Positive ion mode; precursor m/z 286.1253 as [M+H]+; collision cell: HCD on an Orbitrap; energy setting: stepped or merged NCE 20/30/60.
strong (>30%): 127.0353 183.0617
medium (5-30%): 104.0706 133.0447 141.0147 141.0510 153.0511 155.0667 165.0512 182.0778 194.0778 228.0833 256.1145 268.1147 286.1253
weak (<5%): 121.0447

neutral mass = 285.1176
formula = C14H17F2NO3
precursor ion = C14H18F2NO3+
fragments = 268.1147 C14H16F2NO2+; 256.1145 C13H16F2NO2+; 183.0617 C10H9F2O+; 182.0778 C10H10F2N+; 127.0353 C7H5F2+
neutral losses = H2O (water) to 268.1147; CH2O (formaldehyde) to 256.1145
smiles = CCOC(=O)CNC1CCOC1c1ccc(F)c(F)c1
